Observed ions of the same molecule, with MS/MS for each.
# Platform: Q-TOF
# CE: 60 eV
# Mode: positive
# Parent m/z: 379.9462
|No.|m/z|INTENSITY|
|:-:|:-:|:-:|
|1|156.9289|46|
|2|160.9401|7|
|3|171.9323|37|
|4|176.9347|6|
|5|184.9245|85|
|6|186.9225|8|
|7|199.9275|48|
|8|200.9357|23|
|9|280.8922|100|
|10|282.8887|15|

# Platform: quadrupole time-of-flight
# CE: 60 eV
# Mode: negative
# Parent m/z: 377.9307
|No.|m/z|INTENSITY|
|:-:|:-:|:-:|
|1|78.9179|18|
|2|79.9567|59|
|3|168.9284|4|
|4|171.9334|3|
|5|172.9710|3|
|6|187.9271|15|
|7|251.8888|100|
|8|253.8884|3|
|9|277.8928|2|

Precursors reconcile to 378.9389 from 379.9462 as [M+H]+; 378.9380 from 377.9307 as [M-H]-.
1. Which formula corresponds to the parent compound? C9H7BrFN5O4S
2. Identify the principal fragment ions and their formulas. from the [M-H]- precursor, 168.9284 C6H2BrO-, 79.9567 O3S-, 78.9179 Br-
3. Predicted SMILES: Cn1nnc(NS(=O)(=O)c2cc(Br)cc(C(=O)O)c2F)n1
